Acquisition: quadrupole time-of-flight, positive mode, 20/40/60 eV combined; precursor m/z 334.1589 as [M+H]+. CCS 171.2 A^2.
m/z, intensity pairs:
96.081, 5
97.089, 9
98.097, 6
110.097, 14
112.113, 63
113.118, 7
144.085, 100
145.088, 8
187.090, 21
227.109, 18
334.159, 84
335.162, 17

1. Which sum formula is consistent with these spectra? C17H23N3O2S
2. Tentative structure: Cc1ccc(OCc2nnc(SCC3CCCN(C)C3)o2)cc1
